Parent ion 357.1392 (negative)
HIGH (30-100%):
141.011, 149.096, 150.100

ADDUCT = [M-H]-
NEUTRAL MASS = 358.1463
FORMULA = C18H22N4O2S
INSTRUMENT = Orbitrap ID-X
COLLISION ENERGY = NCE 60%
